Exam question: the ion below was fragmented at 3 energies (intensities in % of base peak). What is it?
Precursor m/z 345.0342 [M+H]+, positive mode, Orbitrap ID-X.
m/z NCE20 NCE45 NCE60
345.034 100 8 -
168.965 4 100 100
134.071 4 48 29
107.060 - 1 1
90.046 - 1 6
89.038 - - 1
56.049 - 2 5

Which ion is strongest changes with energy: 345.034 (C15H14BrN4O+) at the low end, 168.965 (C7H6Br+) at the high end.
Q: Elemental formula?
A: C15H13BrN4O
Q: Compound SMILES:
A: Cc1cn2nc(C(=O)NCc3ccc(Br)cc3)ccc2n1
